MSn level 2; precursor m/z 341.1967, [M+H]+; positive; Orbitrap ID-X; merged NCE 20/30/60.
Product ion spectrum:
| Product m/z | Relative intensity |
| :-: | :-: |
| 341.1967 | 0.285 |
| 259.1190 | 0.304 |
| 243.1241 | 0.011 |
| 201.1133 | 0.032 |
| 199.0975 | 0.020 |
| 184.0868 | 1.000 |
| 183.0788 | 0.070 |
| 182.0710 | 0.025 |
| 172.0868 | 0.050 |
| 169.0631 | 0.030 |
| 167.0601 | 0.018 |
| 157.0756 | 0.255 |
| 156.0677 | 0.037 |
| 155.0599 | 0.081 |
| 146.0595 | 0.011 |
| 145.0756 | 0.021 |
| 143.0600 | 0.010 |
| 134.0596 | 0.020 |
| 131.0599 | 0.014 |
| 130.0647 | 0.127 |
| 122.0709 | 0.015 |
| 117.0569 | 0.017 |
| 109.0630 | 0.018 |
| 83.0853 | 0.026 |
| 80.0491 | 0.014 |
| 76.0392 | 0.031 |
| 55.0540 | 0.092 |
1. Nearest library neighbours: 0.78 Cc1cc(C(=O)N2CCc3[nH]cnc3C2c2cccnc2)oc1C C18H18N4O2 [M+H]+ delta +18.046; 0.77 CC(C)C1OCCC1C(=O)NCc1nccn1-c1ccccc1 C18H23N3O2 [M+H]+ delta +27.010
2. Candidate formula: C19H24N4O2
3. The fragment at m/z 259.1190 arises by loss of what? C6H10
4. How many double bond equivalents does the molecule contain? 10
5. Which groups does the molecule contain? amide, pyridine, imidazole
6. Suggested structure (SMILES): O=C(COC1CCCCC1)N1CCc2[nH]cnc2C1c1cccnc1
